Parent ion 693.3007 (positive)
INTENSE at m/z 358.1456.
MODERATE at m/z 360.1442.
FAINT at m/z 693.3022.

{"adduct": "[2M+Na]+", "formula": "C18H25NO3S", "instrument": "Bruker timsTOF Pro 2", "collision_energy": "stepped 20/40/60 eV", "ccs": "273.1"}
